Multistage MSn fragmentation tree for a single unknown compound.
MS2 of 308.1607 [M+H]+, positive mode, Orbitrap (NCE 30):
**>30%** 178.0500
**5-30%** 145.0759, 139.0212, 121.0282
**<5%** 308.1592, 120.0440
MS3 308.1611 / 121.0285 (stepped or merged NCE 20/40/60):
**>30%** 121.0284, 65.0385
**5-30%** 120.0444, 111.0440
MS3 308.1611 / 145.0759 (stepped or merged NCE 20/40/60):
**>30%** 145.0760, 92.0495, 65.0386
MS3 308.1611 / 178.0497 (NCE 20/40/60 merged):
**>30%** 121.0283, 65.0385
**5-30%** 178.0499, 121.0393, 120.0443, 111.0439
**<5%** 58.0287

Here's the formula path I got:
C15H22N3O4+, minus C8H17N3O2 gives C7H5O2+
C15H22N3O4+, minus C6H14N2O gives C9H8NO3+
Top-ranked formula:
C15H21N3O4
Inferred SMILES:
CN(C)C1CN(C(=O)c2ccc(OCC(N)=O)cc2)CC1O
